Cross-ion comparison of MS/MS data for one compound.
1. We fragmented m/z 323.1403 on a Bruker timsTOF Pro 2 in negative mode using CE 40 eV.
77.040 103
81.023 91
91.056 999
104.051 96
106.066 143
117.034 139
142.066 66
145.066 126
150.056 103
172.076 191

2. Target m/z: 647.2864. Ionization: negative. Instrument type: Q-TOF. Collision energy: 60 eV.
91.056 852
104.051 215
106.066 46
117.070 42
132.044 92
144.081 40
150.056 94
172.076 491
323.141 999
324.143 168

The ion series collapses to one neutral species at 324.1476 from 323.1403 as [M-H]-; 324.1468 from 647.2864 as [2M-H]-.
formula	C19H20N2O3
fragments	from the [M-H]- precursor, 172.076 C11H10NO-; 145.066 C10H9O-; 117.034 C8H5O-; 106.066 C7H8N-; 91.056 C7H7-
smiles	O=C(NCc1ccc(C(=O)O)cc1)NCC1CC1c1ccccc1
